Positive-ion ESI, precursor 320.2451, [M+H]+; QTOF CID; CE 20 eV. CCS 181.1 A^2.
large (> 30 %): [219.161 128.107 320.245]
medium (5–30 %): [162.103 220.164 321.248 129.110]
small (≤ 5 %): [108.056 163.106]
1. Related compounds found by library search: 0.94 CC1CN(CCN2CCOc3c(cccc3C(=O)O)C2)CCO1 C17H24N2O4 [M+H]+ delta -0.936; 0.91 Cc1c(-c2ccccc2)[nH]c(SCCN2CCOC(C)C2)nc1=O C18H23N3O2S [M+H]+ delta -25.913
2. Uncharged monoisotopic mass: 319.2372
3. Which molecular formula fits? C17H29N5O
4. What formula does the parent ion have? C17H30N5O+
5. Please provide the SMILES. CC1COCCN1CCN(C)C1CCN(c2cnccn2)CC1
